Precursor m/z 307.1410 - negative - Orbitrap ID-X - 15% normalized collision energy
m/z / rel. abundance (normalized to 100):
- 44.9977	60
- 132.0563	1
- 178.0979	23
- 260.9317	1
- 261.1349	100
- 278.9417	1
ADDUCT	[M+HCOO]-
FORMULA	C13H18N4O2
SMILES	O=C(Nc1cccnc1N1CCOCC1)NC1CC1
